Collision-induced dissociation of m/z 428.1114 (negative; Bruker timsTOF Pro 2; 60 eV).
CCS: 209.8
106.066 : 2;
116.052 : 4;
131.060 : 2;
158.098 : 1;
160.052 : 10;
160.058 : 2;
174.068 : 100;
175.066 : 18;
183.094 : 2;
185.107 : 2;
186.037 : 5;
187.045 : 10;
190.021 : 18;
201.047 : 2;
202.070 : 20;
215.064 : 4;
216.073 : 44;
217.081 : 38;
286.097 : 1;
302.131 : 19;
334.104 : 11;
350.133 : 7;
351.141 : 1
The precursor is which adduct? [M-H]-. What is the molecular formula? C21H23N3O3S2. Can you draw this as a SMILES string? CC(C)c1ccc(-c2csc(NC(=O)c3ccccc3N(C)S(C)(=O)=O)n2)cc1.
